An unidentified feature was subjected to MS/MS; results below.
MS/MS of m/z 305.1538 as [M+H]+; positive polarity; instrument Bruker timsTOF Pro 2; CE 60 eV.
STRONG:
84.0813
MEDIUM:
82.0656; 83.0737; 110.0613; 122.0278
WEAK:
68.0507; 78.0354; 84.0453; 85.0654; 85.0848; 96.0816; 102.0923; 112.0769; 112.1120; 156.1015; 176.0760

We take [M+H]+, so the intact neutral weighs 305.1538 - 1.0073 = 304.1465 Da.
Taking C13H24N2O4S from the 29 candidates at 10 ppm (+2.8 ppm error, RDBE 3).
Interpretation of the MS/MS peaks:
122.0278 C3H8NO2S+, loss of C10H17NO2
110.0613 C6H8NO+, loss of C7H17NO3S
102.0923 C5H12NO+, loss of C8H13NO3S
84.0813 C5H10N+, loss of C8H15NO4S; tetrahydropyridinium (piperidine type)
83.0737 C5H9N+, loss of C8H16NO4S
82.0656 C5H8N+, loss of C8H17NO4S
Candidate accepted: CCS(=O)(=O)N1CCCC(C(=O)N2CC(C(C)O)C2)C1, C13H24N2O4S.
